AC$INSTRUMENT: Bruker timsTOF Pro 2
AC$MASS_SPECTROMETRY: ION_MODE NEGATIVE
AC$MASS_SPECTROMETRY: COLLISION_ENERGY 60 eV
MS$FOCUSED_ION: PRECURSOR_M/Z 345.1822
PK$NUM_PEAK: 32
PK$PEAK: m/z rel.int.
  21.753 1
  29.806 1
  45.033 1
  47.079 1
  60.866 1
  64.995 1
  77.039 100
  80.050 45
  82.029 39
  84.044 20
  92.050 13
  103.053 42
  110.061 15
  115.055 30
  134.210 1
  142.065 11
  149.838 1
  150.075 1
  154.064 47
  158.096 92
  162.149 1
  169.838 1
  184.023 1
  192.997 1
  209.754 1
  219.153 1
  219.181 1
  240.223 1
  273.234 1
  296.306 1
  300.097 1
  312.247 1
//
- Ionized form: [M-H]-
- What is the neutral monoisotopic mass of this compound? 346.1893
- Assign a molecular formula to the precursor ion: C19H25N2O4-
- Which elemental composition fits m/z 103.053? C8H7-
- State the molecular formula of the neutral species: C19H26N2O4
- Determine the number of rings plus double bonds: 8
- Identify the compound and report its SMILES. O=C(O)c1ccccc1C1CCN(C(=O)NCCC2CCOC2)CC1
